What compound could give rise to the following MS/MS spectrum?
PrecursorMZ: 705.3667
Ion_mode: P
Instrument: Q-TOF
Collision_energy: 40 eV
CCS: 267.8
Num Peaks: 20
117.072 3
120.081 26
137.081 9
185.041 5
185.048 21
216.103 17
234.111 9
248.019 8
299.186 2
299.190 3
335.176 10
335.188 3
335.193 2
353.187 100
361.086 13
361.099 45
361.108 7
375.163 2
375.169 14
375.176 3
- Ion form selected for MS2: [2M+H]+
- MolecularFormula: C21H24N2O3
- Suggested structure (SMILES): Cc1ccc(N2CC(C(=O)NCC(CO)c3ccccc3)CC2=O)cc1
- Best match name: N-(3-hydroxy-2-phenylpropyl)-1-(4-methylphenyl)-5-oxopyrrolidine-3-carboxamide
